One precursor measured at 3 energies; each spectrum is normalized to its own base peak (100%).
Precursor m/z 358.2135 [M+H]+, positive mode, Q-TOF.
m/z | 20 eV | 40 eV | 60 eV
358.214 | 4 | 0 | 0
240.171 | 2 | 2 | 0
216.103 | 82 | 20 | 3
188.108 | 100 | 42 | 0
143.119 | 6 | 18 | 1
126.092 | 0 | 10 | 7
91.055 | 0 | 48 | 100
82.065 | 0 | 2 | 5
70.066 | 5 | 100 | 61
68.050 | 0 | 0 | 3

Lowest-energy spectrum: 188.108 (C12H14NO+) on top. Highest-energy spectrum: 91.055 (C7H7+) on top.
- Empirical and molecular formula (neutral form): C20H27N3O3
- Which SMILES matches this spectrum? O=C(Cc1ccccc1)N1CCCC1C(=O)N1CCC(CC(N)=O)CC1
